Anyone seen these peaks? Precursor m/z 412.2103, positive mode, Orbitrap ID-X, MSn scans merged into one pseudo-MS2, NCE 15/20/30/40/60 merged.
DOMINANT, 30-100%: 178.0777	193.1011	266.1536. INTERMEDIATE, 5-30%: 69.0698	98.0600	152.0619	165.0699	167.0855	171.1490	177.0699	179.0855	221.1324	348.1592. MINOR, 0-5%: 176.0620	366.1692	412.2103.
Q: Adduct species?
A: [M+H]+
Q: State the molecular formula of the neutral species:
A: C24H29NO5
Q: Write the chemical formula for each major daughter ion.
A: 348.1592 C22H22NO3+; 266.1536 C18H20NO+; 193.1011 C15H13+; 178.0777 C14H10+; 167.0855 C13H11+; 165.0699 C13H9+; 152.0619 C12H8+; 98.0600 C5H8NO+
Q: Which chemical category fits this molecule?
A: Benzenoids > Benzene and substituted derivatives > Biphenyls and derivatives
Q: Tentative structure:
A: c1cccc(-c2ccc(CC(CC(C)C(=O)OCC)NC(=O)CCC(=O)O)cc2)c1
Q: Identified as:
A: Sacubitril
